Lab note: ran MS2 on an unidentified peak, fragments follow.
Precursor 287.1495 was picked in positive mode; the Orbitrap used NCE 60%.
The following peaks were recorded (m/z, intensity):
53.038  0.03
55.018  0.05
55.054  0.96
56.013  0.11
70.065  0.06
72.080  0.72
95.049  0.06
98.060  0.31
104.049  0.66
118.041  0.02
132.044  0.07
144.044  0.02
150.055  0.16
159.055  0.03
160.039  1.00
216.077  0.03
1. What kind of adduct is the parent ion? [M+H]+
2. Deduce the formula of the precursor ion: C15H19N4O2+
3. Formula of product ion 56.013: C2H2NO+
4. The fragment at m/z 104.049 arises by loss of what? C8H13N3O2
5. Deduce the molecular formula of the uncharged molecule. C15H18N4O2
6. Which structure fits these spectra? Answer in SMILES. Cc1noc(-c2ccc(C)c(NC(=O)N3CCCC3)c2)n1
